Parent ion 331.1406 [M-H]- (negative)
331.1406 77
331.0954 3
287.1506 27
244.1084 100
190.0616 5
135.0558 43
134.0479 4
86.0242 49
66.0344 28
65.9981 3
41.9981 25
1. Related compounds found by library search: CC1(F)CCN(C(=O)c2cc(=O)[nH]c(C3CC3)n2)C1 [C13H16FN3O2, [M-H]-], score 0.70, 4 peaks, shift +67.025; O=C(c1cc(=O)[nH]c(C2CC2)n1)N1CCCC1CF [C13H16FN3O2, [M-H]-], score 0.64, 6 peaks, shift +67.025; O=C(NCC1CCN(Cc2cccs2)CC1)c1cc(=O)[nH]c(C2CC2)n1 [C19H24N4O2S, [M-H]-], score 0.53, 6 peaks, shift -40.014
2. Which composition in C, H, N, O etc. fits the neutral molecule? C16H20N4O4
3. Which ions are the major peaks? 287.1506 C15H19N4O2-; 244.1084 C13H14N3O2-; 190.0616 C9H8N3O2-; 135.0558 C7H7N2O-; 134.0479 C7H6N2O-; 86.0242 C3H4NO2-; 66.0344 C4H4N-; 41.9981 CNO-
4. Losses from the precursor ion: CO2 (carbon dioxide) to 287.1506
5. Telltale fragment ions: 41.9981 = cyanate
6. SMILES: O=C(c1cc(=O)[nH]c(C2CC2)n1)N1CCC(N2CCOC2=O)CC1
7. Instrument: Orbitrap ID-X
8. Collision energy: 45% (normalized)
